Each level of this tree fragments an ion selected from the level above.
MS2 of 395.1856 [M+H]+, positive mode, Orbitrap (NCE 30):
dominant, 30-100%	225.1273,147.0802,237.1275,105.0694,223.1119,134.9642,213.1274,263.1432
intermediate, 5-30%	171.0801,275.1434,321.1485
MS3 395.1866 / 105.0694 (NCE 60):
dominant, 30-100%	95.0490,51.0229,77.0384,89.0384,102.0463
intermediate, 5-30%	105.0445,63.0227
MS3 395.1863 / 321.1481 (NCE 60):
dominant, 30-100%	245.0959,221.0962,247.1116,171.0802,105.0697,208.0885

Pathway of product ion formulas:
C21H28FO6+, minus C13H19FO6 gives C8H9+
C21H28FO6+, minus FH7O3 gives C21H21O3+
FORMULA	C21H27FO6
SMILES	CC12C=CC(=O)C=C1CCC1C3CC(O)C(O)(C(=O)CO)C3(C)CC(O)C12F
NAME	triamcinolone
